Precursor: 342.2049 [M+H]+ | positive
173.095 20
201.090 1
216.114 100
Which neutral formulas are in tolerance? C14H32NO6P (+2.6 ppm), C17H23N7O (+3.6 ppm), C13H29ClFN5O2 (-5.2 ppm); 31 CHNOPSFCl formulas within 10 ppm
Which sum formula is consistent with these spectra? C17H23N7O
Exercise: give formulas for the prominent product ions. 216.114 C12H14N3O+
Structure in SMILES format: CN(Cc1nncn1C)C(=O)c1cnc2c(c1)c(C(C)(C)C)nn2C
Which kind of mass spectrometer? Bruker timsTOF Pro 2
CE: 40 eV
